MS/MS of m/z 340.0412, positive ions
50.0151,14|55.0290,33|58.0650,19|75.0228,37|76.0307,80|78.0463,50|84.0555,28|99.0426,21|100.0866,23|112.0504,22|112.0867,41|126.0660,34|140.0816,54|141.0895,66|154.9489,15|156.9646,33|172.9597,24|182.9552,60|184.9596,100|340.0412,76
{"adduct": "[M+H]+", "formula": "C12H14BrN5O2", "fragments": "184.9596 C7H6BrO+; 172.9597 C6H6BrO+; 156.9646 C6H6Br+; 154.9489 C6H4Br+; 78.0463 C6H6+; 76.0307 C6H4+; 75.0228 C6H3+", "smiles": "c1cc(Br)ccc1OCC(=O)Nc1nnnn1CCC", "instrument": "Orbitrap ID-X, MSn scans merged into one pseudo-MS2", "collision_energy": "NCE 20/30/40/60 merged"}
